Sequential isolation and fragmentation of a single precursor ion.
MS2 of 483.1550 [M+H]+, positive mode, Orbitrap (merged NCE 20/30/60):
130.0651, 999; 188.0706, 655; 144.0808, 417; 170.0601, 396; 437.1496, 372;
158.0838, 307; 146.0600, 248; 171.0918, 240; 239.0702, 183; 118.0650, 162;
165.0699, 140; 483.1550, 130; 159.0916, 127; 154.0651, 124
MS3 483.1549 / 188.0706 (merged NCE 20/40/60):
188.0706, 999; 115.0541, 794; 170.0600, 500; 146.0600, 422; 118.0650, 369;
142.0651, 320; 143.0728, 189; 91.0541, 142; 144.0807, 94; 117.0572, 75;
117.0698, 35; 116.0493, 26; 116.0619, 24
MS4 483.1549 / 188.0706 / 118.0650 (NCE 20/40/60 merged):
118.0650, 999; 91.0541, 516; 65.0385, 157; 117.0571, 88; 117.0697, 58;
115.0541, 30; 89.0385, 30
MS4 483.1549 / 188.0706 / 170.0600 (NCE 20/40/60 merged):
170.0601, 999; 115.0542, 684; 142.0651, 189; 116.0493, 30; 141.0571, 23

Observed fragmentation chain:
C28H23N2O6+, minus C17H13NO4 gives C11H10NO2+, minus C3H2O2 gives C8H8N+
C28H23N2O6+, minus C17H13NO4 gives C11H10NO2+, minus H2O gives C11H8NO+
Q: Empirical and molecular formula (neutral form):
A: C28H22N2O6
Q: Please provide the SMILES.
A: O=C(COc1ccc2c(-c3ccccc3)cc(=O)oc2c1)NC(Cc1c[nH]c2ccccc12)C(=O)O
